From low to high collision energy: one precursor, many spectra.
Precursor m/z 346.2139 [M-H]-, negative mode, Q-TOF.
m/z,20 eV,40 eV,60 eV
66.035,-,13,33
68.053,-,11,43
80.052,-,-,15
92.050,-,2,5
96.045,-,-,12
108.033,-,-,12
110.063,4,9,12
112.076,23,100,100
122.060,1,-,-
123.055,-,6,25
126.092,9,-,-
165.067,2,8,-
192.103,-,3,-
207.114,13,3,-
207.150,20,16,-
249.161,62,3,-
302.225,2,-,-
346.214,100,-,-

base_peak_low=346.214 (C19H28N3O3-); base_peak_high=112.076 (C6H10NO-)
1. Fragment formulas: 249.161 C14H21N2O2-, 207.150 C12H19N2O-, 207.114 C11H15N2O2-, 123.055 C6H7N2O-, 112.076 C6H10NO-, 110.063 C6H8NO-, 108.033 C5H4N2O-, 96.045 C5H6NO-
2. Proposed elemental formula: C19H29N3O3
3. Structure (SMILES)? C=C(C)C(C)(C)C(=O)N1CC2C(C1)C2NC(=O)CC(=O)NCC1CC1
